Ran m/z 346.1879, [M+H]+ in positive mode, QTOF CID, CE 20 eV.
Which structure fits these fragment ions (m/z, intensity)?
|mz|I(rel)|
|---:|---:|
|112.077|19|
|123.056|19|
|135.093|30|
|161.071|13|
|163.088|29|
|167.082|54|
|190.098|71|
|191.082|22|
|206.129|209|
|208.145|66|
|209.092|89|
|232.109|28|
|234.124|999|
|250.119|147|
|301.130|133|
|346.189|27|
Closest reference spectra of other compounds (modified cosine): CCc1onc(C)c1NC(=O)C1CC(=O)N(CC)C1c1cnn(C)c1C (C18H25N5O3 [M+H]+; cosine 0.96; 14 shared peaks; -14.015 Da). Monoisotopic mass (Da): 345.1801. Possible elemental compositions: C17H23N5O3 (+1.5 ppm), C17H23F4N3 (-6.3 ppm), C14H27N5O3S (-8.2 ppm); 37 CHNOPSFCl formulas within 10 ppm. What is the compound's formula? C17H23N5O3. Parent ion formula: C17H24N5O3+. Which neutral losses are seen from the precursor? C2H7N (dimethylamine or ethylamine) to 301.130. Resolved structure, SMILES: CCN1C(=O)CC(C(=O)Nc2c(C)noc2C)C1c1cnn(C)c1C.
